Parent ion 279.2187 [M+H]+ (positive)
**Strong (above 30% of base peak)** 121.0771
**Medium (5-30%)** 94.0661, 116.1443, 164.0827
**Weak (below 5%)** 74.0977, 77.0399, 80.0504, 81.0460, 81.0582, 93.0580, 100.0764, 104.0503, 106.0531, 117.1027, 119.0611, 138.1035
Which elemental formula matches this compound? C15H26N4O
Present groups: urea; pyrazole
Structure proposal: CC(C)CN(C(=O)NC1CCc2[nH]ncc2C1)C(C)C
Common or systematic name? 3-(2-methylpropyl)-3-(propan-2-yl)-1-(4,5,6,7-tetrahydro-1H-indazol-5-yl)urea
Instrument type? Bruker timsTOF Pro 2
Which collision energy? 40 eV
CCS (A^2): 167.4
